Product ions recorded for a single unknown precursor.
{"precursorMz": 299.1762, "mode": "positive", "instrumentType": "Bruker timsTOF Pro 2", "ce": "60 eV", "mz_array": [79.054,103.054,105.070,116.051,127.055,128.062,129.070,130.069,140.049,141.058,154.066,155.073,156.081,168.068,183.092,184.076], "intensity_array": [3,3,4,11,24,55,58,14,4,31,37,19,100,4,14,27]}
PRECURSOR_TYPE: [M+H]+
Which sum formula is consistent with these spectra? C18H22N2O2
What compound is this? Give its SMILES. Cc1cc(C(=O)NCC2CCCC2O)c2nccc(C)c2c1
